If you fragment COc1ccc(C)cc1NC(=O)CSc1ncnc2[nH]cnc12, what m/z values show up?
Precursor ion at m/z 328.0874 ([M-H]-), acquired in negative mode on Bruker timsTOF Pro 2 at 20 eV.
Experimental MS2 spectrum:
| m/z | rel. int. | ion |
|---|---|---|
| 151.008 | 4 | C5H3N4S- |
| 165.024 | 11 | C6H5N4S- |
| 191.003 | 100 | C7H3N4OS- |
| 239.081 | 4 |  |
| 254.104 | 63 |  |
| 328.087 | 94 | C15H14N5O2S- |
Ion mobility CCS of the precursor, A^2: 174.0
